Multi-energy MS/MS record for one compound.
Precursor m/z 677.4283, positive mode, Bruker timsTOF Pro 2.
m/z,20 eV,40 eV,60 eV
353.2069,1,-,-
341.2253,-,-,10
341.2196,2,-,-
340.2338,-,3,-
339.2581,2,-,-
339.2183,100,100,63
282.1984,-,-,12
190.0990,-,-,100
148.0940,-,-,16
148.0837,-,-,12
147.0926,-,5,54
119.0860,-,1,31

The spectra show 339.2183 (C20H27N4O+) as the strongest signal at low energy, with 190.0990 (C10H12N3O+) taking its place at high energy.
Q: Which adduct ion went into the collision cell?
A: [2M+H]+
Q: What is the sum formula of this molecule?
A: C20H26N4O
Q: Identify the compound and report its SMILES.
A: Cc1ncc2c(n1)CCCC2NC(=O)N(C)Cc1c(C)cccc1C
